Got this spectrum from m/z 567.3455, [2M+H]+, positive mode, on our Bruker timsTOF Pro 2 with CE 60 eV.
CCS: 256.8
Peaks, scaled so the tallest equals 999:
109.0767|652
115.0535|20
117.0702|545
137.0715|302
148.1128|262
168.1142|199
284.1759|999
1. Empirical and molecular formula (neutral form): C17H21N3O
2. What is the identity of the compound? N-(2,3-dihydro-1H-inden-2-yl)-2-(3,5-dimethyl-1H-pyrazol-4-yl)-N-methylacetamide
3. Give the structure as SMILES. Cc1n[nH]c(C)c1CC(=O)N(C)C1Cc2ccccc2C1
